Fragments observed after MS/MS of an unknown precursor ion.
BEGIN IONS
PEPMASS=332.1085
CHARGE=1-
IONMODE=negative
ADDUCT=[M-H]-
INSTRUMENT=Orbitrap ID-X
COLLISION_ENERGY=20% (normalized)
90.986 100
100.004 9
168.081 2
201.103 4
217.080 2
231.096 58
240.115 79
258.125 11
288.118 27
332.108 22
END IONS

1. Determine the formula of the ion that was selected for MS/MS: C16H18N3O3S-
2. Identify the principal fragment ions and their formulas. 288.118 C15H18N3OS-; 231.096 C13H15N2S-; 100.004 C3H2NO3-
3. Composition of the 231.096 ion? C13H15N2S-
4. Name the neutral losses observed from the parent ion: CO2 (carbon dioxide) to 288.118
5. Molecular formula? C16H19N3O3S
6. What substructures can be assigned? carboxylic acid; amide; nitrile; thioether; pyridine
7. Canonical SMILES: CCC1CCc2nc(SCC(=O)NCC(=O)O)c(C#N)cc2C1
